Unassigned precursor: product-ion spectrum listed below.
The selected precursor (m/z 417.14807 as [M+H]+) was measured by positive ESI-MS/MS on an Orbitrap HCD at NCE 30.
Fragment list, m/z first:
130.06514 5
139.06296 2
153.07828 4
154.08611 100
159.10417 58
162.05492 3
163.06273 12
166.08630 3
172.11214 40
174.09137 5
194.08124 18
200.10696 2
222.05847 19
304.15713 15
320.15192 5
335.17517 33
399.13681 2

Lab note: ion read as [M+H]+, so M = 417.14807 - 1.0073 = 416.1408 Da.
Mass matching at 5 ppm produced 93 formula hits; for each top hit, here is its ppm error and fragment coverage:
C19H18F2N6O3 -0.1 ppm, 90%
C21H24N2O5S +0.5 ppm, 100%
C21H22ClFN4O2 -1.8 ppm, 99%
Result: C21H24N2O5S (+0.5 ppm, RDBE 11). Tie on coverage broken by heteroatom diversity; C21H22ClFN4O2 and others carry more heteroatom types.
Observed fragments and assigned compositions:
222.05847 C11H12NO2S+, loss of C10H13NO3
194.08124 C10H12NO3+, loss of C11H13NO2S
163.06273 C9H9NO2+, loss of C12H16NO3S
159.10417 C11H13N+, loss of C10H12NO5S
154.08611 C8H12NO2+, loss of C13H13NO3S
153.07828 C8H11NO2+, loss of C13H14NO3S
130.06514 C9H8N+, loss of C12H17NO5S
Fragmentation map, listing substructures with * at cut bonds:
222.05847 *S(=O)(=O)c1cn(CCC)c2ccccc12
194.08124 *CC(=O)Nc1ccc(OC)cc1OC
159.10417 *c1cn(CCC)c2ccccc12
154.08611 *Nc1ccc(OC)cc1OC
The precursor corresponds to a C21H24N2O5S species with structure CCCn1cc(S(=O)(=O)CC(=O)Nc2ccc(OC)cc2OC)c2ccccc21.
